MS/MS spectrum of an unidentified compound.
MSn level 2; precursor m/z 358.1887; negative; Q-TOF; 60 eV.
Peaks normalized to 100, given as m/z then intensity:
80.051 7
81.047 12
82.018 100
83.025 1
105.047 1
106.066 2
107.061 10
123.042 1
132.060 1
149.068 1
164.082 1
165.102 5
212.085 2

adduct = [M-H]-
formula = C18H25N5O3
rdbe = 9
smiles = C1CC(n2ncc(C(=O)NC3CCCC3Oc3cn[nH]c3)c2C)CCO1
name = 5-methyl-1-(oxan-4-yl)-N-[(1S,2R)-2-(1H-pyrazol-4-yloxy)cyclopentyl]-1H-pyrazole-4-carboxamide
